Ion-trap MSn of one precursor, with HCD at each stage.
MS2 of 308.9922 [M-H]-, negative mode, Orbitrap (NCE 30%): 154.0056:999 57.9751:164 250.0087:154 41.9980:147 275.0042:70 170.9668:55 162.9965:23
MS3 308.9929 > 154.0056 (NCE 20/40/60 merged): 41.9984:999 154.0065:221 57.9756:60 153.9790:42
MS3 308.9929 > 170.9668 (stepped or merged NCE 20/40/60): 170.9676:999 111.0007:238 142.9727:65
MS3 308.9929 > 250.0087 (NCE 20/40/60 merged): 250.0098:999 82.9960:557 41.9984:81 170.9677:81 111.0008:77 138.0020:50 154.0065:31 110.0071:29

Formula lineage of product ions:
C13H10ClN2OS2- -(C6H5NS2)-> C7H5ClNO-
C13H10ClN2OS2- -(CHNS)-> C12H9ClNOS-
1. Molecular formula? C13H11ClN2OS2
2. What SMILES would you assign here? O=C(NC(=S)NCc1cccs1)c1ccc(Cl)cc1
3. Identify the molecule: N-(4-chlorobenzoyl)-N'-(2-thienylmethyl)thiourea
